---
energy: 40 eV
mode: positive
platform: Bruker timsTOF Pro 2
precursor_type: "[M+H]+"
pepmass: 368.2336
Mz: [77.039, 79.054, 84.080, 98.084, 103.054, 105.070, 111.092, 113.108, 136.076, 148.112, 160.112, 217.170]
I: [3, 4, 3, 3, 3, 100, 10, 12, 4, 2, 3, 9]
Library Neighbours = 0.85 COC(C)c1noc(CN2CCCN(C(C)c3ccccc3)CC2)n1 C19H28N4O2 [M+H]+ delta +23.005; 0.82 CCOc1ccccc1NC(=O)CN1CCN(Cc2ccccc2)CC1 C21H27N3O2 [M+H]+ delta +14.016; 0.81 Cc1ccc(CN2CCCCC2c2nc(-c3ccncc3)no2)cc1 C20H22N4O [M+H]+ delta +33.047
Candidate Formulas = C15H29N9S (-0.9 ppm), C22H29N3O2 (+0.9 ppm), C19H33N3O2S (-8.2 ppm); 31 CHNOPSFCl formulas within 10 ppm
Formula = C22H29N3O2
Diagnostic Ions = 77.039 = phenyl
Name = N-(3-methoxyphenyl)-2-{4-[(2-methylphenyl)methyl]-1,4-diazepan-1-yl}acetamide
Smiles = COc1cccc(NC(=O)CN2CCCN(Cc3ccccc3C)CC2)c1
